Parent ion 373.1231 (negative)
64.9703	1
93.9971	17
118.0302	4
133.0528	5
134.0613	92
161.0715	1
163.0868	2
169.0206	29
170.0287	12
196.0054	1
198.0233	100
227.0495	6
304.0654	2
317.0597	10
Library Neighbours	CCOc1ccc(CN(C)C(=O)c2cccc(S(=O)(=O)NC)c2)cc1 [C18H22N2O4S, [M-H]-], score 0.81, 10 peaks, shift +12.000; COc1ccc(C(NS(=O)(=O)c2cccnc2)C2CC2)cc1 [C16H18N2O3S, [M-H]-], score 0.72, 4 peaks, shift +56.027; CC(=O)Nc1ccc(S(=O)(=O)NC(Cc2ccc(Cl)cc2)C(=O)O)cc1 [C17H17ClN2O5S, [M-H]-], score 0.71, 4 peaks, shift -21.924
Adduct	[M-H]-
Formula	C19H22N2O4S
Precursor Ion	C19H21N2O4S-
Smiles	C=CCOc1ccc(CN(C)C(=O)c2cccc(S(=O)(=O)NC)c2)cc1
Instrument	Bruker timsTOF Pro 2
Collision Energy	40 eV
Ccs	188.3
